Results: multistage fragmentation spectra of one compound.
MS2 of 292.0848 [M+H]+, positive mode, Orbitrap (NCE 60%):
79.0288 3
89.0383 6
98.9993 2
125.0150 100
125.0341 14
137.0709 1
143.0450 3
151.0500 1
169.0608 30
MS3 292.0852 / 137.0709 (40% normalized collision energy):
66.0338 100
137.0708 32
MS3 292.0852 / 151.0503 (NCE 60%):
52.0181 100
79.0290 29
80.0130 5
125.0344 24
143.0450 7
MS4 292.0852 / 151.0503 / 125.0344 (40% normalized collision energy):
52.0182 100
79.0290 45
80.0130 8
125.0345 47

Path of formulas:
C14H15ClN3O2+, minus C7H6ClNO gives C7H9N2O+
C14H15ClN3O2+, minus C7H8ClN gives C7H7N2O2+, minus C2H2 gives C5H5N2O2+
Q: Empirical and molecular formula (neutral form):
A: C14H14ClN3O2
Q: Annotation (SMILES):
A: O=C(NCc1ccc(Cl)cc1)c1cn2c(n1)COCC2
